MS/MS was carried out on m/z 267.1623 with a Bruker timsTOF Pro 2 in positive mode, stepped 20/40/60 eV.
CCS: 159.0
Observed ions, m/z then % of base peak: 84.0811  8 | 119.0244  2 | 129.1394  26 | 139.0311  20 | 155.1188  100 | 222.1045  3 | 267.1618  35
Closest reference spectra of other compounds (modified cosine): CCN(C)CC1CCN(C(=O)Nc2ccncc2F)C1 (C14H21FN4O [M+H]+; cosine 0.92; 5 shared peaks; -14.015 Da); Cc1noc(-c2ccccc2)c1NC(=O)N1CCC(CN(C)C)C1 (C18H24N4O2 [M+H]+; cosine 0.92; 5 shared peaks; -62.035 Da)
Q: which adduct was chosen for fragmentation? [M+H]+
Candidate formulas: C15H23ClN2 (+0.2 ppm), C13H19FN4O (+2.8 ppm), C12H24ClFN2O (-4.1 ppm), C12H23FO5 (+7.8 ppm); 13 CHNOPSFCl formulas within 10 ppm
Predicted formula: C13H19FN4O
Identify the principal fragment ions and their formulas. 222.1045 C11H13FN3O+; 155.1188 C8H15N2O+; 139.0311 C6H4FN2O+; 129.1394 C7H17N2+; 84.0811 C5H10N+
Tentative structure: CN(C)CC1CCN(C(=O)Nc2ccncc2F)C1
